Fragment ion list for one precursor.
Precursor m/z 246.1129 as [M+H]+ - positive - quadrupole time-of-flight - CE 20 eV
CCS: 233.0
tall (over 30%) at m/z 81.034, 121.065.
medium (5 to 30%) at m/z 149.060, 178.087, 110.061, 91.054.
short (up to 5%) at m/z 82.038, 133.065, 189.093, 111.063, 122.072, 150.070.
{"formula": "C14H15NO3", "smiles": "Cc1cccc(OCC(=O)NCc2ccco2)c1"}
